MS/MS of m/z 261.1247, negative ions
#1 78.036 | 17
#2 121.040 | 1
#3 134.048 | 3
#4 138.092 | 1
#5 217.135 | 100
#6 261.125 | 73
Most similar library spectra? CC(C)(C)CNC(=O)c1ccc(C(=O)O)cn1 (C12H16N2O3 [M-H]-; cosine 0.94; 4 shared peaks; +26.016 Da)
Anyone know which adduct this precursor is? [M-H]-
What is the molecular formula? C14H18N2O3
Note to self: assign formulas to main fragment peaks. 217.135 C13H17N2O-; 134.048 C7H6N2O-; 78.036 C5H4N-
Which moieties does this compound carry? carboxylic acid; amide; pyridine
Give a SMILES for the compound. C1CN(C(=O)c2ccncc2)CCCC1CC(=O)O
Which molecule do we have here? 2-[1-(pyridine-4-carbonyl)azepan-4-yl]acetic acid
Which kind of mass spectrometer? Bruker timsTOF Pro 2
CE: 20 eV
CCS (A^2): 164.2
